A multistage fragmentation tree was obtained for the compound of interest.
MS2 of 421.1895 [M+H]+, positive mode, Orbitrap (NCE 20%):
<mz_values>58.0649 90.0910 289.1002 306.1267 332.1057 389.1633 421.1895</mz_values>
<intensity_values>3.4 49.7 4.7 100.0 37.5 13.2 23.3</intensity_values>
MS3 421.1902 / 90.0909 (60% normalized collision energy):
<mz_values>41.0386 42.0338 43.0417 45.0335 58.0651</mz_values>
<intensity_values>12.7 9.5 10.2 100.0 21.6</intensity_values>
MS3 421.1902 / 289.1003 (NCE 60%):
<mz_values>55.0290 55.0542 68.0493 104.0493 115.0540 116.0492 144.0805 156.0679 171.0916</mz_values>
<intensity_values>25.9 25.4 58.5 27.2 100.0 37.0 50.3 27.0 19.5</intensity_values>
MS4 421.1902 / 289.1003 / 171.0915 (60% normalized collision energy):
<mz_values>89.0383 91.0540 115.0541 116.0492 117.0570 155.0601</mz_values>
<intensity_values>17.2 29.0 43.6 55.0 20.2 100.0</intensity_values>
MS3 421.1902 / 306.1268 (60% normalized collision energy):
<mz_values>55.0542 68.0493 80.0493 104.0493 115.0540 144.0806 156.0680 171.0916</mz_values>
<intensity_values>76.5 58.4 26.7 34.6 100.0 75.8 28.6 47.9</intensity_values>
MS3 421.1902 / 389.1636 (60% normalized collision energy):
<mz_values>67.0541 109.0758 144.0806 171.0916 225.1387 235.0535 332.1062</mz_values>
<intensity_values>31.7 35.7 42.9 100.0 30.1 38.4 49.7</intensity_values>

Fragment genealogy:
C20H29N4O4S+, minus C16H17N3O3S gives C4H12NO+
C20H29N4O4S+, minus C5H12N2O2 gives C15H17N2O2S+, minus C4H6O2S gives C11H11N2+
C20H29N4O4S+, minus C5H9NO2 gives C15H20N3O2S+
C20H29N4O4S+, minus CH4O gives C19H25N4O3S+
Q: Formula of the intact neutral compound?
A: C20H28N4O4S
Q: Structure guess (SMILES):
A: COCCCNC(=O)NC1CCN(C2=NS(=O)(=O)C(c3ccccc3)=C2C)CC1
Q: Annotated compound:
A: 1-(3-METHOXYPROPYL)-3-[1-(4-METHYL-1,1-DIOXIDO-5-PHENYL-3-ISOTHIAZOLYL)-4-PIPERIDINYL]UREA
